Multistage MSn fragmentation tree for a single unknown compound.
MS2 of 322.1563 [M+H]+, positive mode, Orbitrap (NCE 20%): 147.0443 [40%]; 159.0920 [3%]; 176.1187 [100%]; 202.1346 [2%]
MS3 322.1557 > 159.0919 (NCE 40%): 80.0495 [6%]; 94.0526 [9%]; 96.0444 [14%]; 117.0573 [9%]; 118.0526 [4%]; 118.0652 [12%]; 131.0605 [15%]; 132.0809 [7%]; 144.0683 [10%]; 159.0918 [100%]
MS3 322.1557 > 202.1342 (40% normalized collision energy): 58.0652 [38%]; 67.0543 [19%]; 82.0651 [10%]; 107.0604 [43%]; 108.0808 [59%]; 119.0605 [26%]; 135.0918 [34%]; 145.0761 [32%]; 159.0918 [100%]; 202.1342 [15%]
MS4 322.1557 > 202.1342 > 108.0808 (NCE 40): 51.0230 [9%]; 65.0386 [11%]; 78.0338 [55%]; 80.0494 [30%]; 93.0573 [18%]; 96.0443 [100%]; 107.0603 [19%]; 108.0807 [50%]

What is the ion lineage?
C19H20N3O2+ -(C9H9NO2)-> C10H11N2+
C19H20N3O2+ -(C7H4O2)-> C12H16N3+ -(C5H6N2)-> C7H10N+
Question: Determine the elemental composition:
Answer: C19H19N3O2
Question: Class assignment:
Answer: Piperazines
Question: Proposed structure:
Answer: O=C(C=CN1CC2CC1CN2c1ccccn1)c1ccccc1O
